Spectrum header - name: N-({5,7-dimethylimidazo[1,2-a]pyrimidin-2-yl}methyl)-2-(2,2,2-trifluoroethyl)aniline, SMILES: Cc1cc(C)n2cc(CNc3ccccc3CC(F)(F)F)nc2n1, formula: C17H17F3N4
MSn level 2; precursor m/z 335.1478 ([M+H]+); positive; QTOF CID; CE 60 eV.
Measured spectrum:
| ProductMz | rel_int |
| ---: | ---: |
| 67.029 | 4 |
| 80.050 | 3 |
| 92.050 | 4 |
| 93.045 | 4 |
| 106.066 | 2 |
| 107.061 | 57 |
| 119.061 | 4 |
| 120.056 | 10 |
| 133.077 | 5 |
| 134.072 | 100 |
| 160.088 | 90 |
